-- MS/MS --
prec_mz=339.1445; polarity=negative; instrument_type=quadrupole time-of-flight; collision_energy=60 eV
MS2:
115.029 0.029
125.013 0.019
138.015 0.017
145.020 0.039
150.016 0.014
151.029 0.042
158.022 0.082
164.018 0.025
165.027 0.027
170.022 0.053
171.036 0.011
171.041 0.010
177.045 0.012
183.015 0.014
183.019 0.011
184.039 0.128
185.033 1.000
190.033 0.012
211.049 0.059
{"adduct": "[M-H]-", "formula": "C16H19F3N4O", "smiles": "N1(CC(=O)NC)CCC(Nc2ccc(C#N)c(C(F)(F)F)c2)CC1", "name": "2-(4-{[4-cyano-3-(trifluoromethyl)phenyl]amino}piperidin-1-yl)-N-methylacetamide"}
